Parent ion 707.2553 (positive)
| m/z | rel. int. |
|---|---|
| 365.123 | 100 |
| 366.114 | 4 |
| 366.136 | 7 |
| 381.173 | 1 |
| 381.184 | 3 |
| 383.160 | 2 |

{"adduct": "[2M+Na]+", "formula": "C17H18N4O4", "precursor_ion": "C34H36N8NaO8+", "instrument": "Bruker timsTOF Pro 2", "collision_energy": "40 eV", "ccs": "253.2"}
